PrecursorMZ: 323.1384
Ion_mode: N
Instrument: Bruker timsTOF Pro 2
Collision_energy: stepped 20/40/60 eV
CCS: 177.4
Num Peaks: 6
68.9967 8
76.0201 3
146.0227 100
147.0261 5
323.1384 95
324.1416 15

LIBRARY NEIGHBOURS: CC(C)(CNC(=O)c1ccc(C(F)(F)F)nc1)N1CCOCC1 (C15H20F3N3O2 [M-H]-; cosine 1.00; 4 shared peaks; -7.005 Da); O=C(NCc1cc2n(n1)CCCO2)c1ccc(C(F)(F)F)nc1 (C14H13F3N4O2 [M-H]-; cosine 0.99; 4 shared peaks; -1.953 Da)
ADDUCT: [M-H]-
CANDIDATE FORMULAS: C14H29ClN2S2 (-1.2 ppm), C13H25ClN2O5 (+1.5 ppm), C17H19F3N2O (+2.2 ppm), C15H16N8O (+3.0 ppm), C16H24ClF3O (-3.4 ppm); 40 CHNOPSFCl formulas within 10 ppm
FORMULA: C17H19F3N2O
FRAGMENTS: 146.0227 C6H3F3N-, 68.9967 CF3-
GROUPS: amide; pyridine; trifluoromethyl
SMILES: O=C(NC1CC2CC1C1CCCC21)c1ccc(C(F)(F)F)nc1
NAME: N-{tricyclo[5.2.1.0,2,6]decan-8-yl}-6-(trifluoromethyl)pyridine-3-carboxamide
